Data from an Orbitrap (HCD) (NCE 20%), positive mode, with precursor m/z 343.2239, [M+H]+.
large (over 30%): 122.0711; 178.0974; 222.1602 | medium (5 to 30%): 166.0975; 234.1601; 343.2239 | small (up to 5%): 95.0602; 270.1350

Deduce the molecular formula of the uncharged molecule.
C18H26N6O
Any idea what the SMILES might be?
C1(=O)CC(CNc2ncc(C)cn2)C(c2cnn(C)c2)N1C(C)(C)C
